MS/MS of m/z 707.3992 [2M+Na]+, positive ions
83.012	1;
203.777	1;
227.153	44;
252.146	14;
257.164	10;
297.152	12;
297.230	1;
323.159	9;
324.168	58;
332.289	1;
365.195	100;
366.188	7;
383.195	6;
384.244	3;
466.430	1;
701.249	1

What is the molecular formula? C19H26N4O2. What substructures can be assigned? tertiary amine; urea; benzene ring; piperazine. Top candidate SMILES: Cc1noc(C)c1NC(=O)N1CCN(Cc2ccccc2)C(C)(C)C1. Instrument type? Bruker timsTOF Pro 2. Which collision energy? 40 eV. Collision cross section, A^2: 283.9.
